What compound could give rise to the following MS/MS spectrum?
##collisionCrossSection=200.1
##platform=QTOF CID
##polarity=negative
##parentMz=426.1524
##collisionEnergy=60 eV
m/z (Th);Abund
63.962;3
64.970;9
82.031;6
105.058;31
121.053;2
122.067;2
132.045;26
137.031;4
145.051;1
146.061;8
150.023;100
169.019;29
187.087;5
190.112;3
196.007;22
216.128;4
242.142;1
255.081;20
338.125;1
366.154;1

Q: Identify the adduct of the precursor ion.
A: [M-H]-
Q: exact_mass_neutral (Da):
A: 427.1599
Q: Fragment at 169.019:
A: C7H7NO2S-
Q: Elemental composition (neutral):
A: C19H29N3O4S2
Q: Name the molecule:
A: 2-(5-methyl-1,4-thiazepan-4-yl)-N-[4-methyl-3-(morpholine-4-sulfonyl)phenyl]acetamide
Q: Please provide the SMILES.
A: Cc1ccc(NC(=O)CN2CCSCCC2C)cc1S(=O)(=O)N1CCOCC1
